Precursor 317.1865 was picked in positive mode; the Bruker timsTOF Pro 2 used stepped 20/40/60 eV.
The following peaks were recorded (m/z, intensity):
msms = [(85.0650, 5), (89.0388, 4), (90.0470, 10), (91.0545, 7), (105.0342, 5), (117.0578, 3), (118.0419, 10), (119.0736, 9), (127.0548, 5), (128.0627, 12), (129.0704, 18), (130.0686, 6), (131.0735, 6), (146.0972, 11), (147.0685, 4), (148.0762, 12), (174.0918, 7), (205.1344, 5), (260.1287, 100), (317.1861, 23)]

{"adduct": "[M+H]+", "formula": "C18H24N2O3", "groups": "amide, benzene ring", "smiles": "C1CC(C(=O)N(C)Cc2ccc(C(=O)NC3CC3)cc2)CCO1"}
